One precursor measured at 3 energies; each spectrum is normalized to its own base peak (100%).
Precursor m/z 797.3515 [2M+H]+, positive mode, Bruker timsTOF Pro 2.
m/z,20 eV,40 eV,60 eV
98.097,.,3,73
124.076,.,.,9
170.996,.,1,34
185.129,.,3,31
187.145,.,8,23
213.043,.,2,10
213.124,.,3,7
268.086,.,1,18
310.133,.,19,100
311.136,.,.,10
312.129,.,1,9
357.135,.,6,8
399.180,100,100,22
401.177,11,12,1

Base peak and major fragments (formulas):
310.133 C15H21ClN3O2+, 213.043 C9H10ClN2O2+, 187.145 C9H19N2O2+, 185.129 C9H17N2O2+, 170.996 C6H4ClN2O2+, 98.097 C6H12N+
Empirical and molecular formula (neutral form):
C18H27ClN4O4
Structural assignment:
CC(C)Oc1ncc(Cl)cc1NC(=O)N1CCCC(N(C)CC(=O)O)CC1
